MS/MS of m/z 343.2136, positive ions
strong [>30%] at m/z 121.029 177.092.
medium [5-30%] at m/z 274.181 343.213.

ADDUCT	[M+H]+
CANDIDATE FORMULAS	C19H26N4O2 (+2.2 ppm), C9H24F2N10O2 (+3.4 ppm), C16H27F5N2 (-9.1 ppm); 33 CHNOPSFCl formulas within 10 ppm
FORMULA	C19H26N4O2
SMILES	CCC(C)Oc1ccc(C(=O)N2CCCC(Cn3ccnn3)C2)cc1
INSTRUMENT	Bruker timsTOF Pro 2
COLLISION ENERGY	20 eV
CCS	189.6
